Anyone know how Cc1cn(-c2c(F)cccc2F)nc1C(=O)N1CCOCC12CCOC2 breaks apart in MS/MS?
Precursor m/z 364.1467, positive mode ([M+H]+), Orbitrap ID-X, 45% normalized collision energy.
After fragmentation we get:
dominant, > 30 %: 239.0627 | intermediate, 5–30 %: 83.0487	145.0393	221.0523 | minor, ≤ 5 %: 55.0539	106.0647	126.0910	174.0661
